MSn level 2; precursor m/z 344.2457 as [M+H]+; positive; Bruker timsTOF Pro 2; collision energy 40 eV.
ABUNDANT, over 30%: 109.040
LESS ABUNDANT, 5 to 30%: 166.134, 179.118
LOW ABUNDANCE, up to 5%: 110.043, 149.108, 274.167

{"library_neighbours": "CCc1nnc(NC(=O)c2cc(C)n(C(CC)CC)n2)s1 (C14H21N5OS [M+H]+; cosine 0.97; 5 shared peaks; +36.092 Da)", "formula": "C19H29N5O", "groups": "amide, pyrrolidine, pyrazole", "smiles": "C1(Cc2cnn(C)c2)CCN(C(=O)c2cc(C)n(C(CC)CC)n2)C1"}
